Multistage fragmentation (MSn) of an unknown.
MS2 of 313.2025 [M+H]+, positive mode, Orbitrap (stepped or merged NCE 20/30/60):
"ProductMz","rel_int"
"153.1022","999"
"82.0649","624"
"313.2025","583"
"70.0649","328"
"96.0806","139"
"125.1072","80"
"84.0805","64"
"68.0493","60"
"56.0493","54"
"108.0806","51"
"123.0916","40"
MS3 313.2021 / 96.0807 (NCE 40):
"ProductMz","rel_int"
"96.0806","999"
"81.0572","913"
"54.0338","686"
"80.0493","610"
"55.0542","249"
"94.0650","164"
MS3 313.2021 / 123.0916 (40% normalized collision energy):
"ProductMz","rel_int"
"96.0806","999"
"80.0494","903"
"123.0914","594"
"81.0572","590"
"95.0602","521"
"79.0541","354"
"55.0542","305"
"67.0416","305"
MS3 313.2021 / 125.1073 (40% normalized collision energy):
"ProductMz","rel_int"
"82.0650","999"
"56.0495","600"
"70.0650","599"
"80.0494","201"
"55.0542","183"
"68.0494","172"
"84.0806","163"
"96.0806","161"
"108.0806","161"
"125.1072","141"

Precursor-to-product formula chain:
C18H25N4O+, minus C12H15N3O gives C6H10N+
C18H25N4O+, minus C11H14N2O gives C7H11N2+
C18H25N4O+, minus C11H12N2O gives C7H13N2+
{"formula": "C18H24N4O", "smiles": "C1C(n2c(C(C)C)nc3ccccc32)CN1C1CCCNC1=O"}
